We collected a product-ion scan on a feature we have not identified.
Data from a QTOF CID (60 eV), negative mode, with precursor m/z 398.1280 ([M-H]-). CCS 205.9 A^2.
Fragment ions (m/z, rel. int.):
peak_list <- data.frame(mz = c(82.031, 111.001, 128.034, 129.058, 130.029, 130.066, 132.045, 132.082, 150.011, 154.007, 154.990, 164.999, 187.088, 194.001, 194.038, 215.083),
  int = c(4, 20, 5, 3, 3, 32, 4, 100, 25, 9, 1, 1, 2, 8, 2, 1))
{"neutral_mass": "399.1350", "precursor_ion": "C21H21ClN3O3-", "fragments": "194.001 C9H5ClNO2-, 154.007 C7H5ClNO-, 150.011 C8H5ClN-, 132.082 C9H10N-, 132.045 C8H6NO-, 130.066 C9H8N-, 111.001 C6H4Cl-, 82.031 C4H4NO-", "formula": "C21H22ClN3O3", "rdbe": "12", "groups": "amide, benzene ring, aryl chloride", "name": "2-[(4-chlorophenyl)formamido]-N-(2,3-dihydro-1H-inden-5-yl)pentanediamide", "smiles": "NC(=O)CCC(NC(=O)c1ccc(Cl)cc1)C(=O)Nc1ccc2c(c1)CCC2"}
